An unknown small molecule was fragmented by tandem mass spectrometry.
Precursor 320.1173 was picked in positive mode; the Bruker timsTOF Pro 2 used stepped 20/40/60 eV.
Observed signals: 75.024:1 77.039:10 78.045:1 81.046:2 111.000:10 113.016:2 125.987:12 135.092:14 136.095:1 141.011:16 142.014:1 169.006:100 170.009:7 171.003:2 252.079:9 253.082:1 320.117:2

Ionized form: [M+H]+. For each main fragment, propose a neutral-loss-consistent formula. 169.006 C8H6ClO2+, 141.011 C7H6ClO+, 135.092 C8H11N2+. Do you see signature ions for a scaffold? 77.039 = phenyl. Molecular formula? C16H18ClN3O2. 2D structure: COc1cc(C(=O)N2CCCCC2c2cn[nH]c2)ccc1Cl.
